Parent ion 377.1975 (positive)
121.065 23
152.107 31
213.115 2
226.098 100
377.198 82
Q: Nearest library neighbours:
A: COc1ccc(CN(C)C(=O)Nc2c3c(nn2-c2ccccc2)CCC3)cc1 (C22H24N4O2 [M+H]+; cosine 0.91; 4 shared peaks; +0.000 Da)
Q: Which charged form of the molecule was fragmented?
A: [M+H]+
Q: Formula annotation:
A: C22H24N4O2
Q: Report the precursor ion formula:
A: C22H25N4O2+
Q: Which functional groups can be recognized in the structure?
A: methoxy; urea; benzene ring; pyrazole
Q: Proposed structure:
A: COc1ccccc1CN(C)C(=O)Nc1c2c(nn1-c1ccccc1)CCC2
Q: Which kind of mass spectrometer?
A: Bruker timsTOF Pro 2
Q: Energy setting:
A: 20 eV
Q: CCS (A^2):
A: 188.9
